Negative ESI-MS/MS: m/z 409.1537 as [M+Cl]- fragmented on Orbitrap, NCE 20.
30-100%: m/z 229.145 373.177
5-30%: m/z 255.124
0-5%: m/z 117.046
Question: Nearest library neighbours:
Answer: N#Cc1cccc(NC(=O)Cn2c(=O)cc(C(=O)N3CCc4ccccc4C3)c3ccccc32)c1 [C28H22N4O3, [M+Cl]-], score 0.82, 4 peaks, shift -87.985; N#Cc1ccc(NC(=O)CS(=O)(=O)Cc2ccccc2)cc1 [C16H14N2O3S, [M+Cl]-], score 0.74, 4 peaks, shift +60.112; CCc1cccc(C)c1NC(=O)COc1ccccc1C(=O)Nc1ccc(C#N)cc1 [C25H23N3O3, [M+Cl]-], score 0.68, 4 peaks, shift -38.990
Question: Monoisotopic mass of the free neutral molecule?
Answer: 374.1855
Question: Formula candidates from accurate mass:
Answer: C12H28ClFN6O4 (-0.4 ppm), C17H27FN2O6 (-2.7 ppm), C21H22N6O (-3.2 ppm), C15H26F4N2O4 (+3.8 ppm); 37 CHNOPSFCl formulas within 5 ppm
Question: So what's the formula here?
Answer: C21H22N6O
Question: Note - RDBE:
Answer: 14
Question: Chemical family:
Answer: Benzene and substituted derivatives / N-phenylureas
Question: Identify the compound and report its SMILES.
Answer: CN1CCC(NC(=O)Nc2ccc(C#N)cc2)CC1c1nc2ccccc2[nH]1
Question: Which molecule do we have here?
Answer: Glasdegib
